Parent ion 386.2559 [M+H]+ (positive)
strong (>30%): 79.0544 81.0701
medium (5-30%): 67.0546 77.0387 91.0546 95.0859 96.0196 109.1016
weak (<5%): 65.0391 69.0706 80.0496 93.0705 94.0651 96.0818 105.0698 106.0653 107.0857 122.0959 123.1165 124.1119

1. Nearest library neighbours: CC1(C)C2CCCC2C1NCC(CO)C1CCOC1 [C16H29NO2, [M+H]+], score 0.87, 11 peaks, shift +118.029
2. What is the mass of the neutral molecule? 385.2478
3. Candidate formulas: C21H31N5O2 (+2.2 ppm), C17H37ClFN3O3 (-5.5 ppm), C18H37F2NO3S (+6.2 ppm); 31 CHNOPSFCl formulas within 10 ppm
4. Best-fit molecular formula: C21H31N5O2
5. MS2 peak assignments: 109.1016 C8H13+; 96.0196 C3H2N3O+; 95.0859 C7H11+; 91.0546 C7H7+; 81.0701 C6H9+; 79.0544 C6H7+; 77.0387 C6H5+; 67.0546 C5H7+
6. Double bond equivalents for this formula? 9
7. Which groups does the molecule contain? amide; piperidine
8. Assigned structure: O=C(NC1(C2CCN(C(=O)C3(C4CCCCC4)CC3)CC2)CC1)c1c[nH]nn1
9. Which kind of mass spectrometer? Bruker timsTOF Pro 2
10. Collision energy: 60 eV
11. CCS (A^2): 196.5
